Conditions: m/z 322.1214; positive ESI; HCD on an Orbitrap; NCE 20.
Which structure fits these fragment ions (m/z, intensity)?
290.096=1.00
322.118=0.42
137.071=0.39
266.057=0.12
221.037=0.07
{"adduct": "[M+H]+", "formula": "C15H19N3O3S", "neutral_losses": "CH4O (methanol) to 290.096", "smiles": "CCn1cc(C(=O)Nc2sc(C)c(C)c2C(=O)OC)c(C)n1"}
